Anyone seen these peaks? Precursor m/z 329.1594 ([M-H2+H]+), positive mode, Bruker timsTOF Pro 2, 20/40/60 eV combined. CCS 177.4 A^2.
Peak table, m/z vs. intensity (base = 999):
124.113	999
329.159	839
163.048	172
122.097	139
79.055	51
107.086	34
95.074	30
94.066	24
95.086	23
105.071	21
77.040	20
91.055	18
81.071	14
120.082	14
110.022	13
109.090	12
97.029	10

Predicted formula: C15H21F3N4O. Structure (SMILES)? Cn1nc(CNC(=O)C23CCCCC2NCC3)cc1C(F)(F)F.
